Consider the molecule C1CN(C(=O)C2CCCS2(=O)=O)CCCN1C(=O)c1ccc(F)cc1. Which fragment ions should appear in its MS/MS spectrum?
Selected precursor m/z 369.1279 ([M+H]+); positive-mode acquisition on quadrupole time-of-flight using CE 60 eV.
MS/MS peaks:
mz <- c(123.0246, 95.0297, 75.0237, 74.0161)
int <- c(100, 88, 12, 7)
ion <- c("C7H4FO+", "C6H4F+", NA, NA)
